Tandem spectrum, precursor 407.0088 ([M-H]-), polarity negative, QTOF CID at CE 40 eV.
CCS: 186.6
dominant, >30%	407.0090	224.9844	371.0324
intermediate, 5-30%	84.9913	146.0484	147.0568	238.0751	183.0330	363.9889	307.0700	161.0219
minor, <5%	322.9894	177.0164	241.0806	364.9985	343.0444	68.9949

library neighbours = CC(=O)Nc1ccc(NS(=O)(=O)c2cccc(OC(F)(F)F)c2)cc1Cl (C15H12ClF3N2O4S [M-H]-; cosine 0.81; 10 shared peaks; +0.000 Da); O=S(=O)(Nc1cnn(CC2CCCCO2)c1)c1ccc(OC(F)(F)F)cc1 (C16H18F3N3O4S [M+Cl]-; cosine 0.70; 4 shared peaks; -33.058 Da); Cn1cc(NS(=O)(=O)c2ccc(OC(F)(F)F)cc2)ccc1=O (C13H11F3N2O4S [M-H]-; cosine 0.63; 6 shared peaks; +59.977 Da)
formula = C15H12ClF3N2O4S
precursor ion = C15H11ClF3N2O4S-
fragments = 371.0324 C15H10F3N2O4S-; 224.9844 C7H4F3O3S-; 84.9913 CF3O-
smiles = CC(=O)Nc1ccc(NS(=O)(=O)c2ccc(OC(F)(F)F)cc2)cc1Cl
